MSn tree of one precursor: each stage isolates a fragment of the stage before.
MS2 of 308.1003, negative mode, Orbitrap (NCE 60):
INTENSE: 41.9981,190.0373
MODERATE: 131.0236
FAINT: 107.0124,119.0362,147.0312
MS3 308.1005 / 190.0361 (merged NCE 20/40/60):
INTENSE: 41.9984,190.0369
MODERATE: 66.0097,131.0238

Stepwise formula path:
C12H14N5O5-, minus C5H10O3 gives C7H4N5O2-
1. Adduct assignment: [M-H]-
2. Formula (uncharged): C12H15N5O5
3. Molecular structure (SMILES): CC(C)(C)OC(=O)Nc1nc(=O)c2ncn(CC(=O)O)c2[nH]1
